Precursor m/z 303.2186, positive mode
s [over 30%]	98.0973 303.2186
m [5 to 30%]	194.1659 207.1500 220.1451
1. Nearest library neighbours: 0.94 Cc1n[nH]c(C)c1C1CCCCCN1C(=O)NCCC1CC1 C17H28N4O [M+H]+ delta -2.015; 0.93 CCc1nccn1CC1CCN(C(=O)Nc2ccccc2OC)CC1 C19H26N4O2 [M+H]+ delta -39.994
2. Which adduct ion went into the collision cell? [M+H]+
3. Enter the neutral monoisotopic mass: 302.2107
4. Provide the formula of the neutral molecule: C17H26N4O
5. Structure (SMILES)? Cc1n[nH]c(C)c1C1CCCCCN1C(=O)NC1CC=CC1
6. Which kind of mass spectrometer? Bruker timsTOF Pro 2
7. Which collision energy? 20 eV
8. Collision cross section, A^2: 179.6
